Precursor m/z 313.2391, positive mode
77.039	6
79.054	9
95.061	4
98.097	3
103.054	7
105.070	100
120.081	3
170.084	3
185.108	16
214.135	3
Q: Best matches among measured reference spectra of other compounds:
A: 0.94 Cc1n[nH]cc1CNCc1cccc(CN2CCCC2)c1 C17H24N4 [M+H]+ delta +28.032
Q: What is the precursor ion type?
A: [M+H]+
Q: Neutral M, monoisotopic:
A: 312.2314
Q: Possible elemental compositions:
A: C19H28N4 (+1.4 ppm), C16H29FN4O (-2.3 ppm), C9H26F2N10 (+2.6 ppm), C18H33ClN2 (-4.5 ppm), C13H30F2N4O2 (-6.0 ppm); 7 CHNOPSFCl formulas within 10 ppm
Q: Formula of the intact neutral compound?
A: C19H28N4
Q: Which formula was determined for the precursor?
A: C19H29N4+
Q: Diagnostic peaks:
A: 77.039 = phenyl
Q: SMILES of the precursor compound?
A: Cc1n[nH]cc1CNCc1cccc(CN2CCC(C)CC2)c1
Q: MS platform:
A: Bruker timsTOF Pro 2
Q: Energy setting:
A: 40 eV
Q: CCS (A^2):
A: 169.8
